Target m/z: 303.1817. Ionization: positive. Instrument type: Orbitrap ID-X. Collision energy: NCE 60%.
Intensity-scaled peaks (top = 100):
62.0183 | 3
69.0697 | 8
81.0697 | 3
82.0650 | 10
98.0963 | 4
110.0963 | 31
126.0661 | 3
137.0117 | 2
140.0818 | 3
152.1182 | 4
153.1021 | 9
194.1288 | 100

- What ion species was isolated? [M+H]+
- Give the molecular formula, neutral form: C16H22N4O2
- Formula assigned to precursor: C16H23N4O2+
- Annotate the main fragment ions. 194.1288 C10H16N3O+; 153.1021 C8H13N2O+; 152.1182 C8H14N3+; 140.0818 C6H10N3O+; 110.0963 C7H12N+; 98.0963 C6H12N+; 82.0650 C5H8N+; 69.0697 C5H9+
- What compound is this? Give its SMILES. Cc1nc(CN2CCC(COc3ccncc3C)CC2)no1
